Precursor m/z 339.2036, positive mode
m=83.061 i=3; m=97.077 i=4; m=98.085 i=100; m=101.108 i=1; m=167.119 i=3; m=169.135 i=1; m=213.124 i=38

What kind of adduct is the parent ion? [M+H]+. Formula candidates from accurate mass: C9H23F5N8 (-0.8 ppm), C16H26N4O4 (+2.7 ppm), C16H26F4N2O (-5.3 ppm), C10H27N8O3P (+5.8 ppm), C15H29F2N2O2P (+8.4 ppm); 27 CHNOPSFCl formulas within 10 ppm. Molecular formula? C16H26N4O4. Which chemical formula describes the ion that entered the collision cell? C16H27N4O4+. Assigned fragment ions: 213.124 C10H17N2O3+, 167.119 C9H15N2O+, 98.085 C5H10N2+, 97.077 C5H9N2+. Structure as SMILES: CC(C)Cc1noc(CN2CCN(C3(C(=O)O)CCOC3)CC2)n1. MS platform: Bruker timsTOF Pro 2. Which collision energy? 40 eV. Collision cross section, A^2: 180.0.
